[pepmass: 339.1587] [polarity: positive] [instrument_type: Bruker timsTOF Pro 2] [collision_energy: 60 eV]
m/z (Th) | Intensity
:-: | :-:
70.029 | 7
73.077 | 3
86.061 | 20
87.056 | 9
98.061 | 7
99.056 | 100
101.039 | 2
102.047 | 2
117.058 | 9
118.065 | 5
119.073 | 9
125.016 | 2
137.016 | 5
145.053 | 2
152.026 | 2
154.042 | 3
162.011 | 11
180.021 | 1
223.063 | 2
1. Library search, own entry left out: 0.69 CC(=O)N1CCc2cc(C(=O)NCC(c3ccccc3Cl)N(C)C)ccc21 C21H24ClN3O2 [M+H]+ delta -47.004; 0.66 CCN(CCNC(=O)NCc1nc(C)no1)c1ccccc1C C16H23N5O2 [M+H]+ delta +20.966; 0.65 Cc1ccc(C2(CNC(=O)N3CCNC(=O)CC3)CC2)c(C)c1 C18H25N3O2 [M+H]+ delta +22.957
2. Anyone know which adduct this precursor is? [M+H]+
3. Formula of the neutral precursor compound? C16H23ClN4O2
4. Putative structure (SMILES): C1CN(C(=O)NCC(c2ccc(Cl)cc2)N(C)C)CCNC1=O
